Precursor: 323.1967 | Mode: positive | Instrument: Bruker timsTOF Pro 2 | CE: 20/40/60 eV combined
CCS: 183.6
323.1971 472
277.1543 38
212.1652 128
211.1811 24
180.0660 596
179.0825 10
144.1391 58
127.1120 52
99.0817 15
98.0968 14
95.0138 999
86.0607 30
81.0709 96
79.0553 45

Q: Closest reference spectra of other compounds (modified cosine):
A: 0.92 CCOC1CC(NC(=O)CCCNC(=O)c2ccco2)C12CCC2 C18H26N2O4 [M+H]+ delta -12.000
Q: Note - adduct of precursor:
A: [M+H]+
Q: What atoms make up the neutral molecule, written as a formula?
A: C17H26N2O4
Q: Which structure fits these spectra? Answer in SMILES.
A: CCOC1CC(NC(=O)CCCNC(=O)c2ccco2)C1(C)C
